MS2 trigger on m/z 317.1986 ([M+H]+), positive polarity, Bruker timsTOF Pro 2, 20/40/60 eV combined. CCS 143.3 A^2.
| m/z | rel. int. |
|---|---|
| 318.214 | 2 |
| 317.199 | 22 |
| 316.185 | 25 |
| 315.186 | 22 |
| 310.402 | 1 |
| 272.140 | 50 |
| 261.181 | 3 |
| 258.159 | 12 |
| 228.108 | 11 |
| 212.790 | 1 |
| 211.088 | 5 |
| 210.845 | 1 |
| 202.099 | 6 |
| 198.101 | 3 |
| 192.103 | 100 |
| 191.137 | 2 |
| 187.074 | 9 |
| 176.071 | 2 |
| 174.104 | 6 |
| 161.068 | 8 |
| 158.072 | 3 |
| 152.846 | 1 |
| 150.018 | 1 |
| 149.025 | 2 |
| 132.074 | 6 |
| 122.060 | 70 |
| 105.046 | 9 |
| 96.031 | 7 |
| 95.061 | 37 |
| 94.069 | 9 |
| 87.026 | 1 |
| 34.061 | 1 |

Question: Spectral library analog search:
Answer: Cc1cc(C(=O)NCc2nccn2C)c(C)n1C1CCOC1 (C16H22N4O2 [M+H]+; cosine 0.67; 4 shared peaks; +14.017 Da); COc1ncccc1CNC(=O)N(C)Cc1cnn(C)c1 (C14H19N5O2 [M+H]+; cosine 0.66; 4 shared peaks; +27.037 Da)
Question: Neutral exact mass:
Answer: 316.1899
Question: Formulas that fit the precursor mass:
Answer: C14H25FN4O3 (+0.8 ppm), C12H27F3N4S (+1.5 ppm), C17H24N4O2 (+4.4 ppm); 19 CHNOPSFCl formulas within 10 ppm
Question: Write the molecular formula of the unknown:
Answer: C17H24N4O2
Question: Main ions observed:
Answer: 272.140 C15H18N3O2+; 258.159 C15H20N3O+; 192.103 C11H14NO2+; 122.060 C7H8NO+; 105.046 C6H5N2+; 95.061 C5H7N2+
Question: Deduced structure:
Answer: O=C(c1cc(C)n(C2CCOC2)c1C)N(C)Cc1nccn1C
